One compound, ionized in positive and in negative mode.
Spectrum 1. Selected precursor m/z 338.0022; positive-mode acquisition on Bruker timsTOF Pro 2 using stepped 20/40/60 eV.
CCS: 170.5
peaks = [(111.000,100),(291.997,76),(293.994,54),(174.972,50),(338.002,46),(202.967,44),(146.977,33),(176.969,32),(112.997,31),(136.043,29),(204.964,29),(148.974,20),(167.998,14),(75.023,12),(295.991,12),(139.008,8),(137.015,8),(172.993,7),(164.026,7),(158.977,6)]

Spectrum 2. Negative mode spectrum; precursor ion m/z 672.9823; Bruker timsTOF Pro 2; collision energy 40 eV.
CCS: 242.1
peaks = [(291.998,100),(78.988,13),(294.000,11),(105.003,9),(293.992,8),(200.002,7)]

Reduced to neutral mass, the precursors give 336.9949 from 338.0022 as [M+H]+; 336.9948 from 672.9823 as [2M-H]-.
- Molecular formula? C12H13Cl2NO4S
- Base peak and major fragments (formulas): from the [2M-H]- precursor, 291.998 C11H12Cl2NO2S-, 105.003 C3H5O2S-, 78.988 CH3O2S-
- Candidate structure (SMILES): O=C(O)C(c1cccc(Cl)c1Cl)N1CCS(=O)(=O)CC1
